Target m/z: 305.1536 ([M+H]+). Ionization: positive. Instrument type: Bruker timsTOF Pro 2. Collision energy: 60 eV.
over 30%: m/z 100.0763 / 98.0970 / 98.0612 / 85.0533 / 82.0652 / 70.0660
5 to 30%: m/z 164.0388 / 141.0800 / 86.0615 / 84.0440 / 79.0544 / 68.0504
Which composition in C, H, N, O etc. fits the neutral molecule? C13H24N2O4S
Connectivity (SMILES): CN(CC1CC1)CC1CN(C(=O)CS(C)(=O)=O)CCO1
